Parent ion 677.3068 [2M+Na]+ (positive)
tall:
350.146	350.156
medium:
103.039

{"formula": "C18H21N3O3", "precursor_ion": "C36H42N6NaO6+", "name": "2-[1-(1-ethyl-1H-pyrazole-5-carbonyl)piperidin-4-yl]benzoic acid", "smiles": "CCn1nccc1C(=O)N1CCC(c2ccccc2C(=O)O)CC1", "instrument": "Bruker timsTOF Pro 2", "collision_energy": "40 eV", "ccs": "250.8"}
